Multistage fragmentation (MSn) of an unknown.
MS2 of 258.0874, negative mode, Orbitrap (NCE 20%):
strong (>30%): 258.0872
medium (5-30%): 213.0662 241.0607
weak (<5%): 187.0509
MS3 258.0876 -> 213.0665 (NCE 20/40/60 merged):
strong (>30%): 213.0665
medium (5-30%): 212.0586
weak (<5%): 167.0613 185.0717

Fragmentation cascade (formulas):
C13H12N3O3- -(CH3NO)-> C12H9N2O2-
Ionization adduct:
[M-H]-
Molecular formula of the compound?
C13H13N3O3
Connectivity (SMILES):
Nc1cccc2c1CN(C1CCC(=O)NC1=O)C2=O
Can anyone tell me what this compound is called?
Lenalidomide
